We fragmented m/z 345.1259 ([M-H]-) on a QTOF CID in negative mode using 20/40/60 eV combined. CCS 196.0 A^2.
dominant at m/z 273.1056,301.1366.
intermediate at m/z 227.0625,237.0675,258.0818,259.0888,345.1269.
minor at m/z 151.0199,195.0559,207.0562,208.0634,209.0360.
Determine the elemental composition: C18H19FN2O4. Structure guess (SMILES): c1(C=Cc2c(OC)cc(F)cc2OC)ncc(C(=O)O)c(C(C)C)n1. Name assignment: 2-[2-(4-fluoro-2,6-dimethoxyphenyl)ethenyl]-4-(propan-2-yl)pyrimidine-5-carboxylic acid.
